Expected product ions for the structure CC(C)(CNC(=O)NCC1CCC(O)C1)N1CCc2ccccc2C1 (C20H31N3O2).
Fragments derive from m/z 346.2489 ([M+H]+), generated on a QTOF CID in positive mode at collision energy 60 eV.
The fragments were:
major: m/z 72.081 [C4H10N+] / 79.055 [C6H7+] / 81.070 [C6H9+] / 134.097 [C9H12N+]
moderate: m/z 77.039 [C6H5+] / 98.097 [C6H12N+] / 105.070 [C8H9+] / 117.070 [C9H9+]
CCS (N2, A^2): 188.8
